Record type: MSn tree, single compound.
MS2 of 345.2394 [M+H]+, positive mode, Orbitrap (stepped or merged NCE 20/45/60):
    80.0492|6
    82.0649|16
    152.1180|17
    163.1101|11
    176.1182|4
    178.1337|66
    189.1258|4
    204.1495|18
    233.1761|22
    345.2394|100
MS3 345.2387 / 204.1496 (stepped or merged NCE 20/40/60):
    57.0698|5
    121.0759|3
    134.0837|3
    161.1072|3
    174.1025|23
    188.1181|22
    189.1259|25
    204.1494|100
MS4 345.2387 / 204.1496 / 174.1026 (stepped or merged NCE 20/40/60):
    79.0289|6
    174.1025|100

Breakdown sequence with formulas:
C18H29N6O+, minus C6H11N3O gives C12H18N3+, minus C2H6 gives C10H12N3+
Based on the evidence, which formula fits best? C18H28N6O
Propose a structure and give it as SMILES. CC(C)c1noc(CN2CCN(c3ccc(C(C)(C)C)nn3)CC2)n1
